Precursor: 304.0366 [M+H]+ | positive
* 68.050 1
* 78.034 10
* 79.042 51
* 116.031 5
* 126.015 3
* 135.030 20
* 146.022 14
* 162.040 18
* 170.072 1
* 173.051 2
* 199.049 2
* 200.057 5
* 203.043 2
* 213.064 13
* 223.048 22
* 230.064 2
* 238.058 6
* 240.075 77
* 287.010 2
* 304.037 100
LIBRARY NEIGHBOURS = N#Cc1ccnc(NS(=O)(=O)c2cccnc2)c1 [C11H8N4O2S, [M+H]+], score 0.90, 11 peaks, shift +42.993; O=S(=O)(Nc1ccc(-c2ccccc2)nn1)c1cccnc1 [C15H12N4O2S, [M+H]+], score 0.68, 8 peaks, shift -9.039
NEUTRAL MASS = 303.0289
FORMULA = C11H8F3N3O2S
PRECURSOR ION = C11H9F3N3O2S+
FRAGMENTS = 146.022 C6H3F3N+, 79.042 C5H5N+, 78.034 C5H4N+
SMILES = O=S(=O)(Nc1cc(C(F)(F)F)ccn1)c1cccnc1
INSTRUMENT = Bruker timsTOF Pro 2
COLLISION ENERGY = stepped 20/40/60 eV
CCS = 167.3
